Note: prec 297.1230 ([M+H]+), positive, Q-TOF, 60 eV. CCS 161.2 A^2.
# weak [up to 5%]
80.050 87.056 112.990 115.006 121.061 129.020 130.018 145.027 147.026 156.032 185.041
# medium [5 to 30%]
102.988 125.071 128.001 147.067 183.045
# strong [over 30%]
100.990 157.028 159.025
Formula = C12H17ClN6O
Smiles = Nc1ncnc(N2CCC(N3CCNC3=O)CC2)c1Cl
